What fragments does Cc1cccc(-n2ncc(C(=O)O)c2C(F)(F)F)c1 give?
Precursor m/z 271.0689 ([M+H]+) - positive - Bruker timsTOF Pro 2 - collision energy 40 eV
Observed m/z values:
91.0548[100%] C7H7+; 163.0123[24%] C5H2F3N2O+; 187.0674[17%]; 141.0098[14%] C5H2FN2O2+; 130.0659[11%]; 155.0611[10%]; 157.0759[10%] C10H9N2+; 207.0736[10%]; 186.0568[8%] C11H8NO2+; 128.0503[7%]; 180.0621[7%]; 183.0558[6%] C11H7N2O+
